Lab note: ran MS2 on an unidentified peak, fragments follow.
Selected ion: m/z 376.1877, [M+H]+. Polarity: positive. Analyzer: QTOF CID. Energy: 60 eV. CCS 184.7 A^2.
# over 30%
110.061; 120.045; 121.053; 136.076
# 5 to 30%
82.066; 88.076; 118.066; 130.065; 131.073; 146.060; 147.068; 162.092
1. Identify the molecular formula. C19H25N3O5
2. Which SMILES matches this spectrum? COCCN1CC(C(=O)NC2CCN(c3ccccc3OC)C2=O)CC1=O
